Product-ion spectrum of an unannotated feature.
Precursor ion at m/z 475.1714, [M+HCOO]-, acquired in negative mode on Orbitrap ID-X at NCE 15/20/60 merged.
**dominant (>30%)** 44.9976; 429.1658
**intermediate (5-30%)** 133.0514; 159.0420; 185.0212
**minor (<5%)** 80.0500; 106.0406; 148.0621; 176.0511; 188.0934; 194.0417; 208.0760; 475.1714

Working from [M+HCOO]-: M = 475.1714 - 44.9982 = 430.1732 Da.
Taking C21H21F3N6O from the 88 candidates at 5 ppm (+0.7 ppm error, RDBE 13).
Main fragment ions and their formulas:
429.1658 C21H20F3N6O-, loss of formic acid from the adduct (CH2O2)
188.0934 C9H10N5-, loss of C13H12F3NO3
133.0514 C6H5N4-, loss of C16H17F3N2O3
Best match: Cc1nnc2ccc(N3CC4CN(C(=O)Cc5cccc(C(F)(F)F)c5)CC4C3)nn12 [C21H21F3N6O]
